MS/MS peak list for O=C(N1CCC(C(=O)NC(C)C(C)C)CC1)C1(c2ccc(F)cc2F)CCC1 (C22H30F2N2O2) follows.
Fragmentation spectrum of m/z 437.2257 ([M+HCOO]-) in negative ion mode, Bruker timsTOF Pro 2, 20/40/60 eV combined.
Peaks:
# intense, above 30% of base peak
391.2196 [C22H29F2N2O2-]	190.0672 [C11H9FNO-]	162.0355
# moderate, 5-30%
437.2261
